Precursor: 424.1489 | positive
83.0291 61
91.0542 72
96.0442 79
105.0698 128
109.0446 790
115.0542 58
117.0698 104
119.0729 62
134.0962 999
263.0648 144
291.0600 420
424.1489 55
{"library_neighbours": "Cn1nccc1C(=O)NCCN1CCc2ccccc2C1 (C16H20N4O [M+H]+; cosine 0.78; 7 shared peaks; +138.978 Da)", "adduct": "[M+H]+", "neutral_mass": "423.1417", "formula": "C23H22FN3O2S", "precursor_ion": "C23H23FN3O2S+", "fragments": "291.0600 C14H12FN2O2S+, 134.0962 C9H12N+, 109.0446 C7H6F+", "rdbe": "14", "groups": "amide; thioether; benzene ring; pyrimidine; aryl fluoride", "smiles": "Fc1ccccc1CSc1nc(=O)c(CC(=O)N2CCc3ccccc3C2)c(C)[nH]1", "instrument": "Orbitrap ID-X, MSn scans merged into one pseudo-MS2", "collision_energy": "merged NCE 15/20/40/60"}
